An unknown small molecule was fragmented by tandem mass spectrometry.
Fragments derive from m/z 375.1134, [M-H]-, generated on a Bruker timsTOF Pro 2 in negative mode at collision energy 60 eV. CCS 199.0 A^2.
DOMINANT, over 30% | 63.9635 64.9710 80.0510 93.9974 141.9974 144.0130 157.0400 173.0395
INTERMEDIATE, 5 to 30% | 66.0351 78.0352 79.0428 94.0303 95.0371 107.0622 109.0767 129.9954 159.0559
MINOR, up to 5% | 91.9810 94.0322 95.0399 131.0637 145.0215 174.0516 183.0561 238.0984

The [M-H]- assignment implies a neutral mass of 375.1134 + 1.0073 = 376.1207 Da.
129 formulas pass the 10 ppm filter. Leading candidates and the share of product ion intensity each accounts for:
C17H20N4O4S +0.4 ppm, 100%
C10H20N10O2S2 -1.4 ppm, 100%
C12H21ClN8O2S +2.7 ppm, 100%
C11H21N8O3PS +3.1 ppm, 100%
Tie-break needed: C17H20N4O4S = C10H20N10O2S2 on fragment coverage. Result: C17H20N4O4S (+0.4 ppm, RDBE 10).
Consistent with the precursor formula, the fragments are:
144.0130 C5H6NO2S-, loss of C12H13N3O2
141.9974 C5H4NO2S-, loss of C12H15N3O2
107.0622 C6H7N2-, loss of C11H12N2O4S
93.9974 CH4NO2S-, loss of C16H15N3O2
80.0510 C5H6N-, loss of C12H13N3O4S
78.0352 C5H4N-, loss of C12H15N3O4S
66.0351 C4H4N-, loss of C13H15N3O4S
64.9710 HO2S-, loss of C17H18N4O2
63.9635 O2S-, loss of C17H19N4O2
The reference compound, N(C(=O)c1cc(S(=O)(=O)NC)cn1C)c1ccc2c(c1)CCN2C(C)=O, has the formula C17H20N4O4S.
